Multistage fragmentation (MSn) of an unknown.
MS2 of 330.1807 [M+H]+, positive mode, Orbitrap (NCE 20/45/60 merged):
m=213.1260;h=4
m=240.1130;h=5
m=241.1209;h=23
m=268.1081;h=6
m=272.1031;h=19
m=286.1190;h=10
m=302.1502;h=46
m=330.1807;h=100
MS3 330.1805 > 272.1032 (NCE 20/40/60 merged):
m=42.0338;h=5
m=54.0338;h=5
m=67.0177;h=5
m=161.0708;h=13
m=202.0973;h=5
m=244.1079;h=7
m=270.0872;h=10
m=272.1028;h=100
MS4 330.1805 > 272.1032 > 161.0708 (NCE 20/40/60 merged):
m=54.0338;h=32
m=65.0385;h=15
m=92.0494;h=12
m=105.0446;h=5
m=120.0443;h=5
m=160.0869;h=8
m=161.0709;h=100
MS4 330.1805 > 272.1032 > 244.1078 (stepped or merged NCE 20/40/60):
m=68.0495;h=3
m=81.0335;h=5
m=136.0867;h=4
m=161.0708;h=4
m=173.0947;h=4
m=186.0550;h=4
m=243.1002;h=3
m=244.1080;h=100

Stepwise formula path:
C18H24N3O3+ -(C4H10)-> C14H14N3O3+ -(CO)-> C13H14N3O2+
Anyone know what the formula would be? C18H23N3O3
In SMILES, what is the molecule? COc1cc(Nc2cc(C3CCC3)nc(C)n2)cc(OC)c1OC
